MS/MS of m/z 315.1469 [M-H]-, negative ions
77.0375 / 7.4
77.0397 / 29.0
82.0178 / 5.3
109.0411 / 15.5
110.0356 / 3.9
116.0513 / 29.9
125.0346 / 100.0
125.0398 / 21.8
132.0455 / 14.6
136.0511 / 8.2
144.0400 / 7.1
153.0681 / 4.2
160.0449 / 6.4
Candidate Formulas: C9H26ClN6O2P (-0.5 ppm), C16H20N4O3 (+2.0 ppm), C15H25ClN2O3 (-3.8 ppm), C12H24F3N2O2P (+4.5 ppm), C10H21N8O2P (+5.3 ppm); 36 CHNOPSFCl formulas within 10 ppm
Formula: C16H20N4O3
Smiles: Cc1noc(C(NC(=O)CNC(=O)c2ccccc2)C(C)C)n1
Instrument: Bruker timsTOF Pro 2
Collision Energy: 60 eV
Ccs: 180.3
